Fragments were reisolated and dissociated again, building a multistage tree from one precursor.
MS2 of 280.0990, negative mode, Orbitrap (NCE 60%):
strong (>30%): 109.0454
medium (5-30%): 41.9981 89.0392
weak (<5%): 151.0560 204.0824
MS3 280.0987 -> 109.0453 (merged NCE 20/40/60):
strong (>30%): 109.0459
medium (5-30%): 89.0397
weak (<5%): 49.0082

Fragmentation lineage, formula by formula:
C14H15FNO4- -(C7H9NO4)-> C7H6F-
Question: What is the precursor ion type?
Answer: [M-H]-
Question: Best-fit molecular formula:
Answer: C14H16FNO4
Question: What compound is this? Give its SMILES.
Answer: Cc1cc(F)ccc1C(=O)NC1(C(=O)O)CCOCC1
